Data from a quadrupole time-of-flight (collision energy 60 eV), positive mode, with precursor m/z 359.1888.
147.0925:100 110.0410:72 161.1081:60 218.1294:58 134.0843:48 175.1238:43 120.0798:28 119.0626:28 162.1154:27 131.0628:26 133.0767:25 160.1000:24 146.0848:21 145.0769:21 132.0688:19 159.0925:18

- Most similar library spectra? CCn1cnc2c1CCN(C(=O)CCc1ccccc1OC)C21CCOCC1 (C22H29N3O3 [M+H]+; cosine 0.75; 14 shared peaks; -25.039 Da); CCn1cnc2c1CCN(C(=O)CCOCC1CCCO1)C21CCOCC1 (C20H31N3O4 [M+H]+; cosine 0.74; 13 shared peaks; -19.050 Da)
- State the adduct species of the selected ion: [M+H]+
- Formula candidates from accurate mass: C10H26N6O8 (+0.9 ppm), C10H25F2N8O2P (+2.5 ppm), C19H23FN4O2 (+2.8 ppm), C20H32Cl2O (-4.2 ppm), C14H32ClN2O4P (+7.5 ppm); 59 CHNOPSFCl formulas within 10 ppm
- What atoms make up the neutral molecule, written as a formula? C19H23FN4O2
- Assign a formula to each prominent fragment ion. 162.1154 C10H14N2+, 160.1000 C10H12N2+, 134.0843 C8H10N2+, 120.0798 C8H10N+, 110.0410 C6H5FN+
- Give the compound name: 1-{1-ethyl-1,5,6,7-tetrahydrospiro[imidazo[4,5-c]pyridine-4,4'-oxan]-5-yl}-2-(5-fluoropyridin-2-yl)ethan-1-one
- Structural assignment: CCn1cnc2c1CCN(C(=O)Cc1ccc(F)cn1)C21CCOCC1
